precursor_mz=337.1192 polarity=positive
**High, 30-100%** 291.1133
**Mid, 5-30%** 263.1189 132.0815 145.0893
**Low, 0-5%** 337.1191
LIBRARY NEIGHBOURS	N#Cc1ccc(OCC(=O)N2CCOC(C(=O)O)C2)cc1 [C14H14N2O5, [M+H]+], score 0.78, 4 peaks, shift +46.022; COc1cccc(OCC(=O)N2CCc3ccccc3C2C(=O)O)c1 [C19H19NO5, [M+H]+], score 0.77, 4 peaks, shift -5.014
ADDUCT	[M+H]+
CANDIDATE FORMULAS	C19H16N2O4 (+2.7 ppm), C9H14F6N6O (-4.2 ppm), C14H16F4N2O3 (+6.6 ppm), C11H21Cl2F3N4 (+7.1 ppm), C8H22ClFN6O3S (-8.2 ppm); 80 CHNOPSFCl formulas within 10 ppm
FORMULA	C19H16N2O4
SMILES	N#Cc1ccc(OCC(=O)N2CCc3ccccc3C2C(=O)O)cc1
INSTRUMENT	Bruker timsTOF Pro 2
COLLISION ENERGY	20 eV
CCS	185.2
